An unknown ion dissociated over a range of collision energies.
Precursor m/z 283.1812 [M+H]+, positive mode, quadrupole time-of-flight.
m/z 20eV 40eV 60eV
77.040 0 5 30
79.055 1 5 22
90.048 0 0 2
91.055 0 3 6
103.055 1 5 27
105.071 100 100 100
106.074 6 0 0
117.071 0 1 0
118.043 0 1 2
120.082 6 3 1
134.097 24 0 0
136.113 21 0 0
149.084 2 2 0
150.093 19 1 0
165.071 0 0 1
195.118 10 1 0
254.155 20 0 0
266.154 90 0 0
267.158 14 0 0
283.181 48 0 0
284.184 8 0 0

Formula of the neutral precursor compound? C18H22N2O
Annotated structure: c1(C(CN)C(=O)N(C)Cc2ccccc2C)ccccc1
Q: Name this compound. 3-amino-N-methyl-N-[(2-methylphenyl)methyl]-2-phenylpropanamide
